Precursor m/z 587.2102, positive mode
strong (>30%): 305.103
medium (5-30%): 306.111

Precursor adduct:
[2M+Na]+
Assigned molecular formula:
C15H14N4O2
MS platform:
Bruker timsTOF Pro 2
Collision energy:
20 eV
Collision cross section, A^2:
249.0
